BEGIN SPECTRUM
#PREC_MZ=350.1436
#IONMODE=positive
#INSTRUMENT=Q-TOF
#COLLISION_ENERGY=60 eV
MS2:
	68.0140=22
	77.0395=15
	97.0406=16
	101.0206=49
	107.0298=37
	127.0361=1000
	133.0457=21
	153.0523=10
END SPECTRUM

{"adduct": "[M+H]+", "neutral_mass": "349.1350", "fragments": "127.0361 C7H5F2+", "formula": "C16H17F2N5O2", "smiles": "NC(=O)Cn1cc(C(=O)NCC2(c3c(F)cccc3F)CCC2)nn1", "name": "1-(carbamoylmethyl)-N-{[1-(2,6-difluorophenyl)cyclobutyl]methyl}-1H-1,2,3-triazole-4-carboxamide"}
